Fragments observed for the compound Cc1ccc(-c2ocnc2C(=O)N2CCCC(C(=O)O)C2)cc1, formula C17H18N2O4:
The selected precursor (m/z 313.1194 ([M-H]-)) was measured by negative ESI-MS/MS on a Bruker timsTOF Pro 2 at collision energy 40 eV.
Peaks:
#m/z (Th)	Int.
130.062	14
130.067	100
158.062	94
218.087	9
Collision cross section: 182.8
